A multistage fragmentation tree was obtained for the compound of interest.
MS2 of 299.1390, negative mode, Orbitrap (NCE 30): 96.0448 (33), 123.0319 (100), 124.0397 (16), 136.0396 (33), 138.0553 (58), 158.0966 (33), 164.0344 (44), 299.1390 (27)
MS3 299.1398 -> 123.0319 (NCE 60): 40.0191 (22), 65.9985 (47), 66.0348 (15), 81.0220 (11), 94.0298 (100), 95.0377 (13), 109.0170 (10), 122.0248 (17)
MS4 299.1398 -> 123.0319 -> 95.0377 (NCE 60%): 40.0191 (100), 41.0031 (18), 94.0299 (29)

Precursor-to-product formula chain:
C17H19N2O3- -(C11H14NO)-> C6H5NO2- -(CO)-> C5H5NO-
Question: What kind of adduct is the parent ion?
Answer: [M-H]-
Question: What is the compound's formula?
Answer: C17H20N2O3
Question: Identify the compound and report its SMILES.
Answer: Cc1[nH]ccc(=O)c1OCC(=O)Nc1ccc(C(C)C)cc1
